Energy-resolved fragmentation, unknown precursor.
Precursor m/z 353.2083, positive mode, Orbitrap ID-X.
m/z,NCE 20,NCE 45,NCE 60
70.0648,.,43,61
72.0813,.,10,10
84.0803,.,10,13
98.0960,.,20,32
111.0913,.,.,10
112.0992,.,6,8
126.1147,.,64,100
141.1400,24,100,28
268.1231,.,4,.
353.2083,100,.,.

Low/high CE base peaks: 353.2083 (C19H25N6O+) / 126.1147 (C7H14N2+).
{"adduct": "[M+H]+", "fragments": "141.1400 C8H17N2+; 126.1147 C7H14N2+; 98.0960 C6H12N+; 84.0803 C5H10N+; 72.0813 C4H10N+; 70.0648 C4H8N+", "formula": "C19H24N6O", "smiles": "c12nc(CN3CCN(CC)C(C)C3)[nH]c(=O)c1cnn2-c1ccccc1"}
